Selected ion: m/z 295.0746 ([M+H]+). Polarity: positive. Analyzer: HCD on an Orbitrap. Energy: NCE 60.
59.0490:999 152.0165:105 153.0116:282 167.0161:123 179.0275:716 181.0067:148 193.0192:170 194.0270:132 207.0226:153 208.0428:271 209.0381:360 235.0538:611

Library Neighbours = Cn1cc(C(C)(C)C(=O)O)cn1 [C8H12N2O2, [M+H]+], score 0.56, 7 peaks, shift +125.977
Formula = C13H14N2O4S
Smiles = COC(C)C(=O)Nc1nc2cc3c(cc2s1)OCCO3
